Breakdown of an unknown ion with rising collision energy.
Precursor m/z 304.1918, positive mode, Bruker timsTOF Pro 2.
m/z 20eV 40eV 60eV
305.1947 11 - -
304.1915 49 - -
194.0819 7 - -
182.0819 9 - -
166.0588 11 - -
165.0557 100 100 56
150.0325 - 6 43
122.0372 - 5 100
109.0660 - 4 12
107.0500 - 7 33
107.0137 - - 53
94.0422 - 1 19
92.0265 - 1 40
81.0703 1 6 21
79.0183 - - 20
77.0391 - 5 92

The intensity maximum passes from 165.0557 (C9H9O3+) at low energy to 122.0372 (C7H6O2+) at high energy.
Adduct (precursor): [M+H-H2O]+. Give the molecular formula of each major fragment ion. 165.0557 C9H9O3+, 122.0372 C7H6O2+, 109.0660 C7H9O+, 107.0500 C7H7O+, 94.0422 C6H6O+, 92.0265 C6H4O+, 81.0703 C6H9+, 77.0391 C6H5+. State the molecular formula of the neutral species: C18H27NO4. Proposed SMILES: COc1ccc(OC)c(C(=O)NCC(C)(O)C2CCCCC2)c1.
